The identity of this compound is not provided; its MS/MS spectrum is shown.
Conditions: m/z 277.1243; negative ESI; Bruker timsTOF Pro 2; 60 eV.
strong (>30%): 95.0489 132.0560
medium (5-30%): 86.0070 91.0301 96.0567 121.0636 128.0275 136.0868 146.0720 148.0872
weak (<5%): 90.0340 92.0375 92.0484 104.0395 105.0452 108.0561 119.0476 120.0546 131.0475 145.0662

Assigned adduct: [M-H]-. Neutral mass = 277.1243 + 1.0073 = 278.1316 Da.
Even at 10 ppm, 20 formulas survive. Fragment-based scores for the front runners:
C12H18N6S +0.8 ppm, 98%
C16H19FO3 -0.9 ppm, 81%
C14H19ClN4 +6.3 ppm, 93%
C12H15FN6O +8.8 ppm, 94%
C14H16F2N4 -9.8 ppm, 90%
Fragment-based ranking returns C12H18N6S; error = +0.8 ppm, RDBE = 7.
Main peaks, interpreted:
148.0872 C8H10N3-, loss of C4H7N3S
146.0720 C8H8N3-, loss of C4H9N3S
136.0868 C7H10N3-, loss of C5H7N3S
132.0560 C7H6N3-, loss of C5H11N3S
128.0275 C4H6N3S-, loss of C8H11N3
121.0636 C6H7N3-, loss of C6H10N3S
96.0567 C4H6N3-, loss of C8H11N3S
95.0489 C4H5N3-, loss of C8H12N3S
91.0301 C5H3N2-, loss of C7H14N4S
Hit: 1-(3-ethyl-1,2,4-thiadiazol-5-yl)-2-(5-methyl-1H-1,2,4-triazol-3-yl)piperidine, C12H18N6S, CCc1nsc(N2CCCCC2c2n[nH]c(C)n2)n1
